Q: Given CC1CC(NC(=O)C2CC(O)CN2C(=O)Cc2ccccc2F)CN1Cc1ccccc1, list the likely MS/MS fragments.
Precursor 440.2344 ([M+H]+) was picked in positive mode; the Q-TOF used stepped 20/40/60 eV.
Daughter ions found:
68.050 (4.2)(C4H6N+) 86.061 (44.4)(C4H8NO+) 91.055 (38.8) 109.045 (4.5)(C7H6F+) 174.128 (4.0)(C12H16N+) 222.093 (12.9)(C12H13FNO2+) 304.203 (3.9) 440.236 (100.0)(C25H31FN3O3+)
Collision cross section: 201.6
